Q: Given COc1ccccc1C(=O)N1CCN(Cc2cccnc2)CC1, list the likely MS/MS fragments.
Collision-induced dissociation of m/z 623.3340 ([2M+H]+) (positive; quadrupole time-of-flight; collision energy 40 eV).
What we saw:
{135.044, 100} <C8H7O2+>, {312.172, 76} <C18H22N3O2+>, {219.112, 15} <C12H15N2O2+>, {94.064, 6} <C6H8N+>, {219.116, 5}
